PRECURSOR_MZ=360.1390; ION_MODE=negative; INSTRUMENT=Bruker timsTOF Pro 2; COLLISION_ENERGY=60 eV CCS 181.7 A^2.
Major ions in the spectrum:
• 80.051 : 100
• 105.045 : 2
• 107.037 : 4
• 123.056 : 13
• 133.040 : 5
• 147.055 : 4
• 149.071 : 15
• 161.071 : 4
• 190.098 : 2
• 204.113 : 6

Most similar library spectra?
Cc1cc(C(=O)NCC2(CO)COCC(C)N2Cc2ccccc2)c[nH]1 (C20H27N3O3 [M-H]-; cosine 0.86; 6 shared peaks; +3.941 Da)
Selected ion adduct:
[M-H]-
Which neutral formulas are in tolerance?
C9H25FN7O3PS (+0.4 ppm), C18H23N3O3S (+0.7 ppm), C11H20FN9O2S (+5.0 ppm), C12H28ClN3O5S (+6.8 ppm), C13H21F2N7OS (-9.3 ppm); 76 CHNOPSFCl formulas within 10 ppm
Determine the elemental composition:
C18H23N3O3S
Product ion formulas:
149.071 C8H9N2O-, 123.056 C6H7N2O-, 80.051 C5H6N-
Structure, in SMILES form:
C1CN(S(=O)(=O)Cc2ccccc2)CCC1NC(=O)c1cc[nH]c1C
Annotated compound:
2-methyl-N-(1-phenylmethanesulfonylpiperidin-4-yl)-1H-pyrrole-3-carboxamide
